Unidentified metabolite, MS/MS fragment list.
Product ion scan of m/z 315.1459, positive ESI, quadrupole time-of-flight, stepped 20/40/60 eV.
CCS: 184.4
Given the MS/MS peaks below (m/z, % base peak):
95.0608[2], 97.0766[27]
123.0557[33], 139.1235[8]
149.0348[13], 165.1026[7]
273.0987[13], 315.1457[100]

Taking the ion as [M+H]+, the neutral mass is 315.1459 - 1.0073 = 314.1386 Da.
Q: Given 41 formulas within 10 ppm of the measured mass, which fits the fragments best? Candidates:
C9H18N10OS +0.2 ppm, 88%
C13H19FN4O4 -1.3 ppm, 87%
C16H18N4O3 +2.3 ppm, 100%
C11H19ClN8O +5.1 ppm, 88%
C16H18N4O3 explains the most fragment signal, so it is taken as the formula (+2.3 ppm, 10 rings plus double bonds).
Key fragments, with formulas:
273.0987 C13H13N4O3+, loss of propene (C3H6)
165.1026 C9H13N2O+, loss of C7H6N2O2
149.0348 C7H5N2O2+, loss of C9H14N2O
139.1235 C8H15N2+, loss of C8H4N2O3
123.0557 C6H7N2O+, loss of C10H12N2O2
97.0766 C5H9N2+, loss of C11H10N2O3
Bond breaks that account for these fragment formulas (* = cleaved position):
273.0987 *n1nc(C)c(C(=O)Nc2ccc3oc(=O)[nH]c3c2)c1C
165.1026 *C(=O)c1c(C)nn(CCC)c1C
149.0348 *Nc1ccc2oc(=O)[nH]c2c1
139.1235 *c1c(C)nn(CCC)c1C
Spectrum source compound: CCCn1nc(C)c(C(=O)Nc2ccc3oc(=O)[nH]c3c2)c1C, C16H18N4O3.
